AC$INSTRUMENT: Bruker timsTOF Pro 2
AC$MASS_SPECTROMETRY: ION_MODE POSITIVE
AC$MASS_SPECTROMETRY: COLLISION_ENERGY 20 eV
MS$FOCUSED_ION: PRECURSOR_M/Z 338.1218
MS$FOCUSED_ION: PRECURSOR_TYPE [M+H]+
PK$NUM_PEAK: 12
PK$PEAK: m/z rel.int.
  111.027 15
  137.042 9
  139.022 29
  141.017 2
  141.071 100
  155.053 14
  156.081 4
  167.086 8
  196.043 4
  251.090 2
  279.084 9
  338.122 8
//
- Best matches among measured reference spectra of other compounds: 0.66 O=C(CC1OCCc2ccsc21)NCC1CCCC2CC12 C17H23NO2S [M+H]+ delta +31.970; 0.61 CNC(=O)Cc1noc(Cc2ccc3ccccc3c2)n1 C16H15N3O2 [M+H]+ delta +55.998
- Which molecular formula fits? C20H19NO2S
- Moieties: amide, benzene ring, thiophene
- Tentative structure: c1(CNC(=O)CC2OCCc3ccsc32)ccc2ccccc2c1
